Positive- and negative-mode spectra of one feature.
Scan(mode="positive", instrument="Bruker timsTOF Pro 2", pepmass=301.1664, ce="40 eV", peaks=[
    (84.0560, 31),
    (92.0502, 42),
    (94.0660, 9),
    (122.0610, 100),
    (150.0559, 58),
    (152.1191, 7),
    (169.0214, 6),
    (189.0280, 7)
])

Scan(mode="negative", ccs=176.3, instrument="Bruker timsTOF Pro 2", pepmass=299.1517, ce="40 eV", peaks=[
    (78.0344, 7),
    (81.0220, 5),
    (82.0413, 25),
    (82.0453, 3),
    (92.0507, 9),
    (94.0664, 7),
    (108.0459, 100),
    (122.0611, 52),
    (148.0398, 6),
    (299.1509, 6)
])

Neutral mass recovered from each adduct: 300.1591 from 301.1664 as [M+H]+; 300.1590 from 299.1517 as [M-H]-.
Q: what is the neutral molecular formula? C16H20N4O2
Fragment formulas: from the [M+H]+ precursor, 150.0559 C8H8NO2+; 122.0610 C7H8NO+; 94.0660 C6H8N+; 92.0502 C6H6N+; 84.0560 C3H6N3+
Top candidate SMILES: O=c1c(C)cccn1CC(=O)Nc1ccnn1C1CCCC1
Name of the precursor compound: N-(1-cyclopentyl-1H-pyrazol-5-yl)-2-(3-methyl-2-oxo-1,2-dihydropyridin-1-yl)acetamide
